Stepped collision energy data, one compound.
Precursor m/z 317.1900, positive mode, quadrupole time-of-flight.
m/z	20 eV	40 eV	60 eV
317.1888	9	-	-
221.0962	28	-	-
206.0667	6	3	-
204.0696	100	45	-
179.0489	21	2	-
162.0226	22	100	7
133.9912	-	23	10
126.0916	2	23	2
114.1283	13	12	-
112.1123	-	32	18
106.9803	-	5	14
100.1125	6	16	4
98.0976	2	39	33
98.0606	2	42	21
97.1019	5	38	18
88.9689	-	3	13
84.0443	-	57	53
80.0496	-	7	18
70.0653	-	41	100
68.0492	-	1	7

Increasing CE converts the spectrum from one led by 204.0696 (C8H14NO3S+) to one led by 70.0653 (C4H8N+).
{"adduct": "[M+H]+", "fragments": "221.0962 C8H17N2O3S+, 204.0696 C8H14NO3S+, 162.0226 C5H8NO3S+, 133.9912 C3H4NO3S+, 126.0916 C7H12NO+, 114.1283 C7H16N+, 112.1123 C7H14N+, 106.9803 C2H3O3S+", "formula": "C15H28N2O3S", "smiles": "CC1CCC(NS(=O)(=O)CC(=O)N(C(C)C)C2CC2)CC1", "name": "N-cyclopropyl-2-[(4-methylcyclohexyl)sulfamoyl]-N-(propan-2-yl)acetamide"}
